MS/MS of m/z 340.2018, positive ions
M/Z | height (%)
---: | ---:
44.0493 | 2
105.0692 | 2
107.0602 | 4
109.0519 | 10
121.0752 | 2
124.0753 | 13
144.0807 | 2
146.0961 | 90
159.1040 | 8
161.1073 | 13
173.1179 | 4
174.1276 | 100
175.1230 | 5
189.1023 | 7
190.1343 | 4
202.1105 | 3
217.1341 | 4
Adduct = [M+H]+
Formula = C20H25N3O2
Fragments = 189.1023 C11H13N2O+, 175.1230 C11H15N2+, 174.1276 C12H16N+, 161.1073 C10H13N2+, 159.1040 C11H13N+, 146.0961 C10H12N+, 124.0753 C7H10NO+, 109.0519 C6H7NO+
Smiles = CN1CCCc2cc(CCNC(=O)Nc3ccccc3OC)ccc21
Instrument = Orbitrap ID-X
Collision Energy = NCE 60
